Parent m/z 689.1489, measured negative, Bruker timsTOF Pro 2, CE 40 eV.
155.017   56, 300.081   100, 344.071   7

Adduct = [2M-H]-
Neutral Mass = 345.0783
Formula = C16H15N3O4S
Precursor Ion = C32H29N6O8S2-
Smiles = c1cc(CC(=O)O)ccc1S(=O)(=O)Nc1cc(C)c2cn[nH]c2c1
Name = 2-{4-[(4-methyl-1H-indazol-6-yl)sulfamoyl]phenyl}acetic acid
